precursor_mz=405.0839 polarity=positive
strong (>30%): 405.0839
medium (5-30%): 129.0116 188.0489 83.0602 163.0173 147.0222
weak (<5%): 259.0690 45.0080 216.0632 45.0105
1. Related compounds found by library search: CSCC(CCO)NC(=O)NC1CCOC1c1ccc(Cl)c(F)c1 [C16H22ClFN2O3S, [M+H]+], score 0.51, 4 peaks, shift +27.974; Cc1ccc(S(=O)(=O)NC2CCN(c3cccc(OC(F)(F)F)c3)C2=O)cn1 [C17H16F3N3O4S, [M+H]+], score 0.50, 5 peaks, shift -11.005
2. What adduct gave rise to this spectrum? [M+H]+
3. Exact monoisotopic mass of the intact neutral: 404.0766
4. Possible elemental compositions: C15H15F3N4O4S (0.0 ppm), C12H19ClF6N2O2S (+1.6 ppm), C11H22FN4O5PS2 (+3.2 ppm); 123 CHNOPSFCl formulas within 5 ppm
5. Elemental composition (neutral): C15H15F3N4O4S
6. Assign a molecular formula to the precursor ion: C15H16F3N4O4S+
7. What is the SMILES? Cn1cnc(S(=O)(=O)NC2CCN(c3cccc(OC(F)(F)F)c3)C2=O)c1
8. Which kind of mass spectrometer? Orbitrap ID-X
9. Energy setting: NCE 20
